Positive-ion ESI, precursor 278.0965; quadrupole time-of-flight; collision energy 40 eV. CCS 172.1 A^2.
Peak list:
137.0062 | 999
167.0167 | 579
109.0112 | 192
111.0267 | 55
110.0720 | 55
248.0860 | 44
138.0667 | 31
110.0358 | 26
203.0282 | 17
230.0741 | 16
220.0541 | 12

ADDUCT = [M+H]+
FRAGMENTS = 248.0860 C12H14N3OS+, 167.0167 C8H7O2S+, 138.0667 C6H8N3O+, 137.0062 C7H5OS+, 111.0267 C6H7S+, 110.0720 C5H8N3+, 109.0112 C6H5S+
FORMULA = C13H15N3O2S
GROUPS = amide, thiophene, pyrazole
SMILES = CCn1cc(NC(=O)c2cc3c(s2)CCOC3)cn1
NAME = N-(1-ethyl-1H-pyrazol-4-yl)-4H,6H,7H-thieno[3,2-c]pyran-2-carboxamide
